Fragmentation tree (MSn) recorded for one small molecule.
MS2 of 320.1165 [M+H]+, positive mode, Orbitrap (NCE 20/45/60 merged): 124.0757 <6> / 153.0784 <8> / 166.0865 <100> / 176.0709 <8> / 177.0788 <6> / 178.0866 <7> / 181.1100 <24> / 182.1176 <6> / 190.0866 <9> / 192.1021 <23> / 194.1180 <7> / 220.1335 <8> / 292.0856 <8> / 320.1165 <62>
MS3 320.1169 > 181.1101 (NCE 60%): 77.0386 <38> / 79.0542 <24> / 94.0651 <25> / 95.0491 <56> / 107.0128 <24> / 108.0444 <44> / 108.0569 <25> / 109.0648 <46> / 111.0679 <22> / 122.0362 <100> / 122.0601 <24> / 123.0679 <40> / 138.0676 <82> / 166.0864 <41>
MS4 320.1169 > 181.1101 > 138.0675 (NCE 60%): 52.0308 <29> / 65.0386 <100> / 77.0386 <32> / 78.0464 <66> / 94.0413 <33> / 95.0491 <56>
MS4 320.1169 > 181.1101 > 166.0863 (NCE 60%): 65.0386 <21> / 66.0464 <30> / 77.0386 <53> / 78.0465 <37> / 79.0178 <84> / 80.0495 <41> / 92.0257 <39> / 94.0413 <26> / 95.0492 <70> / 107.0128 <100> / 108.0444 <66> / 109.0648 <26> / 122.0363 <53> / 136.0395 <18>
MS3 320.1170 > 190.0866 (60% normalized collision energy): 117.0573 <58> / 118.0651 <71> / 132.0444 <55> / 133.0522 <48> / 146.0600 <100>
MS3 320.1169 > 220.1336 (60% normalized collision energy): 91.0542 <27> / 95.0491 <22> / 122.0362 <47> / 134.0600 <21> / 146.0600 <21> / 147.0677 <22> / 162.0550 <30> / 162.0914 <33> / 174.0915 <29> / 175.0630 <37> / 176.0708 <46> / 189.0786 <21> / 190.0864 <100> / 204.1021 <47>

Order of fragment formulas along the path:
C13H22NO6S+ -(C3H7O4S)-> C10H15NO2+ -(C2H5N)-> C8H10O2+
C13H22NO6S+ -(C3H7O4S)-> C10H15NO2+ -(CH3)-> C9H12NO2+
C13H22NO6S+ -(C2H10O4S)-> C11H12NO2+
C13H22NO6S+ -(H4O4S)-> C13H18NO2+
- Elemental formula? C13H21NO6S
- Based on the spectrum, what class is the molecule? Benzene and substituted derivatives / Methoxybenzenes
- Please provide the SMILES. CCN(CC(O)CS(=O)(=O)O)c1cc(OC)cc(OC)c1
- Name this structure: DAOS
